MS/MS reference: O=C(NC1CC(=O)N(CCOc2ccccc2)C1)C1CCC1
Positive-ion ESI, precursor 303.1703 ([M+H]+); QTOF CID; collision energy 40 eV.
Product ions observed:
- s [30-100%]: 82.065 [C5H8N+]	110.060 [C6H8NO+]
- m [5-30%]: 127.087 [C6H11N2O+]	204.102 [C12H14NO2+]
- w [0-5%]: 121.065 [C8H9O+]	176.108 [C11H14NO+]
